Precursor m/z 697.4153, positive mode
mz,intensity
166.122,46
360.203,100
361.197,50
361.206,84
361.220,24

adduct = [2M+Na]+
formula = C16H27N5O3
precursor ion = C32H54N10NaO6+
name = 2-tert-butyl-N-[4-(dimethylamino)-6-methoxypyrimidin-5-yl]morpholine-4-carboxamide
smiles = COc1ncnc(N(C)C)c1NC(=O)N1CCOC(C(C)(C)C)C1
instrument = Bruker timsTOF Pro 2
collision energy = 40 eV
ccs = 267.1
